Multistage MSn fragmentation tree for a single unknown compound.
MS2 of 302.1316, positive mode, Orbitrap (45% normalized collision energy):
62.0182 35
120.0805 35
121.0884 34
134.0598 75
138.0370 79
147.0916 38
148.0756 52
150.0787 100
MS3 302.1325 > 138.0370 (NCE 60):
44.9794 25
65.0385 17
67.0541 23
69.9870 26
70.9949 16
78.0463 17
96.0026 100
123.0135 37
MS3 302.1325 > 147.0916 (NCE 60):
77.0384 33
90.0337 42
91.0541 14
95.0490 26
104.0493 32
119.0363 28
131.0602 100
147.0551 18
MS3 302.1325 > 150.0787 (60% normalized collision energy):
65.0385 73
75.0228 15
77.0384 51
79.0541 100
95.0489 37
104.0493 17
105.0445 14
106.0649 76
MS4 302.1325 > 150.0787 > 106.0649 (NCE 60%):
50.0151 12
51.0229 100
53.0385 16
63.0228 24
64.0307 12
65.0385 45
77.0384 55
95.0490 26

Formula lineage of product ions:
C16H20N3OS+ -(C9H12N2O)-> C7H8NS+
C16H20N3OS+ -(C7H9NOS)-> C9H11N2+
C16H20N3OS+ -(C8H10NS)-> C8H10N2O+ -(CH2NO)-> C7H8N+
adduct: [M+H]+
formula: C16H19N3OS
smiles: CCc1ccc(C=NNC(=O)c2cccc(N(C)C)c2)s1
